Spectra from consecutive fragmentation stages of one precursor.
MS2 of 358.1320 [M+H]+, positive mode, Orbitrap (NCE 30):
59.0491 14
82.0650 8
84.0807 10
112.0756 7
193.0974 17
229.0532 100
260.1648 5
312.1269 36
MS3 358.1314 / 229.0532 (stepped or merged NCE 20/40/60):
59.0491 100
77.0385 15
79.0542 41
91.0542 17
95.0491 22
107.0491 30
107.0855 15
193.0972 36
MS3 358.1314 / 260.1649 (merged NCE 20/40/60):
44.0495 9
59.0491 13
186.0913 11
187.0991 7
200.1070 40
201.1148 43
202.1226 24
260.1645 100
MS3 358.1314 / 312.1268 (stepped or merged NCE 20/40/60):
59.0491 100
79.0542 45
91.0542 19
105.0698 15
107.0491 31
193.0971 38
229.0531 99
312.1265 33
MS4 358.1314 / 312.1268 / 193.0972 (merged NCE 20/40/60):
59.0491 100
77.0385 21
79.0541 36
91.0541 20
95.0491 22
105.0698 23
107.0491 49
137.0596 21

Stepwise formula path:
C16H24NO6S+, minus C6H11NO2 gives C10H13O4S+
C16H24NO6S+, minus CH2O2 gives C15H22NO4S+
1. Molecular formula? C16H23NO6S
2. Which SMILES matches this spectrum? COCCOc1ccc(S(=O)(=O)N2CCCC(C(=O)O)C2)cc1C
